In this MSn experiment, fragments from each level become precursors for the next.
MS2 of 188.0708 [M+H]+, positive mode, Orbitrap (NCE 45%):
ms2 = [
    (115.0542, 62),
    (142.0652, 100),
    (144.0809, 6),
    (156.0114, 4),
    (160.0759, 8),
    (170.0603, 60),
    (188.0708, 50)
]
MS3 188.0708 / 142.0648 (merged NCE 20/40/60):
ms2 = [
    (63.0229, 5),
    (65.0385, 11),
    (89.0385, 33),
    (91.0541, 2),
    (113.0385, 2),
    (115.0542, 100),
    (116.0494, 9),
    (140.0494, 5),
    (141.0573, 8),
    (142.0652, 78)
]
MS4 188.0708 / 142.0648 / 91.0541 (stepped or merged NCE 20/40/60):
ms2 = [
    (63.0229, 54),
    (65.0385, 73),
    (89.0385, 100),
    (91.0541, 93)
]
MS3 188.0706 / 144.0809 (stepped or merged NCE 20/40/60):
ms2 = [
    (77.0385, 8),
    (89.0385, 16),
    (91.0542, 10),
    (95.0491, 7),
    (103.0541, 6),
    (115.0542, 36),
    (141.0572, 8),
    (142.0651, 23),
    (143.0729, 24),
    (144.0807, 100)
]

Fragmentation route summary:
C11H10NO2+, minus CH2O2 gives C10H8N+, minus C3HN gives C7H7+
C11H10NO2+, minus CO2 gives C10H10N+
formula: C11H9NO2
smiles: Cc1ccc2cccc(C(=O)O)c2n1
